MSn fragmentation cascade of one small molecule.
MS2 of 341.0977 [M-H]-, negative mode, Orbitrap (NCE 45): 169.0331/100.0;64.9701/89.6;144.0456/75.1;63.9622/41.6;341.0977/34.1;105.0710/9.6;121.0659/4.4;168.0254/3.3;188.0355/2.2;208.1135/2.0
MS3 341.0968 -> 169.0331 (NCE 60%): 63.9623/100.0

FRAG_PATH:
C18H17N2O3S- -(C10H8N2O)-> C8H9O2S-
Assigned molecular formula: C18H18N2O3S. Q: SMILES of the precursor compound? Cc1ccc(S(=O)(=O)NCc2cncc(-c3ccco3)c2)cc1C.
